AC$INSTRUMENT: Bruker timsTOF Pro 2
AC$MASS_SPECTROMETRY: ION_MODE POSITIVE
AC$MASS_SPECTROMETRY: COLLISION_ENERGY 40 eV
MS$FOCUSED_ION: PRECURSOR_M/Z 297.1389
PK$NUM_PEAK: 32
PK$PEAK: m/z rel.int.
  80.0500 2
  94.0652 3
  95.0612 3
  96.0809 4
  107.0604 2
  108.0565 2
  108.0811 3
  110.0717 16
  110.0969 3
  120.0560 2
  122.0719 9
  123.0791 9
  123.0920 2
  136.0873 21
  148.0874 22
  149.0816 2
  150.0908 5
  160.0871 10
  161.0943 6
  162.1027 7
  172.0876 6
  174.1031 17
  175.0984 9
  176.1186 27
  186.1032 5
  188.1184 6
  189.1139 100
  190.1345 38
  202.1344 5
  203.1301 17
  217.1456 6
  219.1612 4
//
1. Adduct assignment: [M+H]+
2. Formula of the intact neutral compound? C13H20N4O2S
3. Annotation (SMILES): CS(=O)(=O)N1CC(c2nc(C3CC3)n[nH]2)C(C2CC2)C1
4. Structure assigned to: 3-cyclopropyl-5-[(3R,4R)-4-cyclopropyl-1-methanesulfonylpyrrolidin-3-yl]-1H-1,2,4-triazole
